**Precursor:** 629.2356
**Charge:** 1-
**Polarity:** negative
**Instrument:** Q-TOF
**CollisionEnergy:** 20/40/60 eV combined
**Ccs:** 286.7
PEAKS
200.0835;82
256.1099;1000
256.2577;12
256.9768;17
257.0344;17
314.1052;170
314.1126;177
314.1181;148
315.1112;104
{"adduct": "[2M-H]-", "formula": "C16H17N3O4", "rdbe": "10", "groups": "carboxylic acid, amide, benzene ring, pyrazole", "smiles": "Cc1cc(OCC(=O)O)ccc1NC(=O)c1cnn(C2CC2)c1"}
